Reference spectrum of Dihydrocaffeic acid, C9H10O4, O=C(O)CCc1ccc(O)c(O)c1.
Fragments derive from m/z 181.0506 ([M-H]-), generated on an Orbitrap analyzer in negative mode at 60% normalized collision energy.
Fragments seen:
ms2 = [
    (135.045, 204, "C8H7O2-"),
    (134.037, 50),
    (121.029, 212, "C7H5O2-"),
    (119.050, 128, "C8H7O-"),
    (109.029, 570, "C6H5O2-"),
    (108.021, 143, "C6H4O2-"),
    (107.050, 50, "C7H7O-"),
    (93.034, 601, "C6H5O-"),
    (81.034, 48, "C5H5O-"),
    (65.039, 39, "C5H5-"),
    (59.013, 1000, "C2H3O2-"),
    (41.003, 540, "C2HO-")
]
